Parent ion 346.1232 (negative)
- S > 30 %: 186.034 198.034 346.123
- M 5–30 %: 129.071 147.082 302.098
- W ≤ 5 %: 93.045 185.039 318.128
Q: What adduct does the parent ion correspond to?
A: [M-H]-
Q: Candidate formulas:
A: C17H21N3O3S (+0.3 ppm), C14H19F2N3O5 (+3.5 ppm), C16H26ClNO3S (-4.9 ppm); 68 CHNOPSFCl formulas within 10 ppm
Q: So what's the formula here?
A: C17H21N3O3S
Q: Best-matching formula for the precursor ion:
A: C17H20N3O3S-
Q: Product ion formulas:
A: 318.128 C16H20N3O2S-; 302.098 C15H16N3O2S-; 198.034 C7H8N3O2S-; 186.034 C6H8N3O2S-; 147.082 C10H11O-; 129.071 C10H9-
Q: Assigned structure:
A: O=S(=O)(NC)c1ccc(NCC2(c3ccccc3)CC(O)C2)nc1
Q: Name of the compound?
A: N-methyl-6-({[(1s,3s)-3-hydroxy-1-phenylcyclobutyl]methyl}amino)pyridine-3-sulfonamide
Q: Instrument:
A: Bruker timsTOF Pro 2
Q: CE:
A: 20 eV
Q: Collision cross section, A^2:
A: 187.6
